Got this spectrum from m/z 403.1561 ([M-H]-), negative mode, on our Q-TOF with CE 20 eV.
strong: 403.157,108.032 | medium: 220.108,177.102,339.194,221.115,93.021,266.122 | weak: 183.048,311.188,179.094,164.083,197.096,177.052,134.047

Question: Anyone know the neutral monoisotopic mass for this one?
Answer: 404.1631
Question: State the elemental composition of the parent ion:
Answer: C18H23N6O3S-
Question: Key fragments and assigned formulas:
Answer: 266.122 C14H20NO2S-; 221.115 C9H13N6O-; 183.048 C9H11O2S-; 108.032 C3H2N5-
Question: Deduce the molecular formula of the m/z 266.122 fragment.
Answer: C14H20NO2S-
Question: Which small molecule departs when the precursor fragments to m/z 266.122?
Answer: C4H3N5O
Question: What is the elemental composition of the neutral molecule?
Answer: C18H24N6O3S
Question: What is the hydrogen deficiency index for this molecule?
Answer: 10
Question: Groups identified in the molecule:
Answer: sulfonamide; benzene ring
Question: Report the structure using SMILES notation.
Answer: CC(C)CC(NS(=O)(=O)c1ccc(C(C)C)cc1)c1nc(-c2nnc[nH]2)no1
Question: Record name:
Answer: N-{3-methyl-1-[3-(4H-1,2,4-triazol-3-yl)-1,2,4-oxadiazol-5-yl]butyl}-4-(propan-2-yl)benzene-1-sulfonamide
